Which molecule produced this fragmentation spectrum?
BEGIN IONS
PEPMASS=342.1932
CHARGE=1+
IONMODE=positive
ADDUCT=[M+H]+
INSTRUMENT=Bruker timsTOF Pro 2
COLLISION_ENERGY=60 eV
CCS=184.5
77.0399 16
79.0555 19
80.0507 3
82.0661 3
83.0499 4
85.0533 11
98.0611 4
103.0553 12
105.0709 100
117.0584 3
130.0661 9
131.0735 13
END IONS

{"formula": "C18H23N5O2", "smiles": "Cc1ccccc1Cc1nnn(CC(=O)N2CCOCC2C2CC2)n1", "name": "1-(3-cyclopropylmorpholin-4-yl)-2-{5-[(2-methylphenyl)methyl]-2H-1,2,3,4-tetrazol-2-yl}ethan-1-one"}
